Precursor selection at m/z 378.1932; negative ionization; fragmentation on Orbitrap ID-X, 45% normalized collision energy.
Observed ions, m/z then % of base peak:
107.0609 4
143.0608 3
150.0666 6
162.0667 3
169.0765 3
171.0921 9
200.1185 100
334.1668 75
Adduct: [M-H]-
Neutral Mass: 379.2008
Formula: C21H25N5O2
Groups: amide; pyridine; piperidine; pyrazole
Smiles: CC1Cc2c(C(=O)N3CCC(c4c[nH]c5ncccc45)CC3)n[nH]c2C(C)O1
